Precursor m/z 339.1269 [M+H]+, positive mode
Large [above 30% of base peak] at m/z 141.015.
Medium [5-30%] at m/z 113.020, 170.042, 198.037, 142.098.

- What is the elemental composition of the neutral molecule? C15H16F2N4O3
- Structure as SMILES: Cc1noc(C(C)N(C)C(=O)CNC(=O)c2cc(F)cc(F)c2)n1
- Instrument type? Bruker timsTOF Pro 2
- CE: stepped 20/40/60 eV
- Collision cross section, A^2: 171.9
